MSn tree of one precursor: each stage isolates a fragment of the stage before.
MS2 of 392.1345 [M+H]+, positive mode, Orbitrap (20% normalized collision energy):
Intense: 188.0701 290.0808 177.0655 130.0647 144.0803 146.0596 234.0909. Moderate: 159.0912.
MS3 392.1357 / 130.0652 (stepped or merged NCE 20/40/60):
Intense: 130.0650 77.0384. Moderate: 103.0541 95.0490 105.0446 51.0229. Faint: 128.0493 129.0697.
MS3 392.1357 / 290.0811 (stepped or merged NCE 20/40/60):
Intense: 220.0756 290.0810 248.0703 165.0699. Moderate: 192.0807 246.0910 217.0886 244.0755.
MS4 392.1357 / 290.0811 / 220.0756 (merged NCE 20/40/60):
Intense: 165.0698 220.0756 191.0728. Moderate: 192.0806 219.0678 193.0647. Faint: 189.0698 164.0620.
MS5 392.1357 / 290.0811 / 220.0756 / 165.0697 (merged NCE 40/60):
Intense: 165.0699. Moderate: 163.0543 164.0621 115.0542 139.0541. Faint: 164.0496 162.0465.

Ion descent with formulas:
C20H18N5O4+, minus C11H10N4O4 gives C9H8N+
{"formula": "C20H17N5O4", "smiles": "O=C(Cn1nnc2ccccc2c1=O)NC(Cc1c[nH]c2ccccc12)C(=O)O"}
